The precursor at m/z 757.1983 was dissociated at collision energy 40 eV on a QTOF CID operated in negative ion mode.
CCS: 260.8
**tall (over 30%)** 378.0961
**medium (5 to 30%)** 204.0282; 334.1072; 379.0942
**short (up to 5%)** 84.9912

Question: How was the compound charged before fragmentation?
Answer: [2M-H]-
Question: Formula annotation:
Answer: C19H16F3NO4
Question: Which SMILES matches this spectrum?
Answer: O=C(O)C1CN(C(=O)c2ccccc2OC(F)(F)F)CC1c1ccccc1
